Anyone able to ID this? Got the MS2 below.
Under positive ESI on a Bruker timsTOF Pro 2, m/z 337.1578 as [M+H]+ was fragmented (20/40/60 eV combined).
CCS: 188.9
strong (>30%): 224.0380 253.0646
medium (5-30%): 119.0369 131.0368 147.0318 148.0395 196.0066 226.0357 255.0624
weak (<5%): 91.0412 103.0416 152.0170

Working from [M+H]+: M = 337.1578 - 1.0073 = 336.1505 Da.
Mass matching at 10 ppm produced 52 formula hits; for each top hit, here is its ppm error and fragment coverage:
C17H24N2O3S -0.7 ppm, 96%
C12H25ClN6OS +1.8 ppm, 91%
C11H25N6O2PS +2.4 ppm, 86%
C17H22ClFN4 -3.5 ppm, 89%
C10H21FN8O2S +3.9 ppm, 92%
The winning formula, C17H24N2O3S, shows a -0.7 ppm deviation and RDBE 7.
With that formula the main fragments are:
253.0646 C11H13N2O3S+, loss of C6H12
224.0380 C10H10NO3S+, loss of C7H15N
196.0066 C8H6NO3S+, loss of C9H19N
131.0368 C8H5NO+, loss of C9H20NO2S
119.0369 C7H5NO+, loss of C10H20NO2S
103.0416 C7H5N+, loss of C10H20NO3S
Fragment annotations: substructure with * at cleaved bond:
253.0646 *CN(*)Cc1nc2cc(S(=O)(=O)CC)ccc2o1
224.0380 *Cc1nc2cc(S(=O)(=O)CC)ccc2o1
131.0368 *Cc1nc2cc(*)ccc2o1
119.0369 *c1ccc2oc(*)nc2c1
Confirmed: CCS(=O)(=O)c1ccc2oc(CN3CC(C)(C)C3(C)C)nc2c1 (C17H24N2O3S).
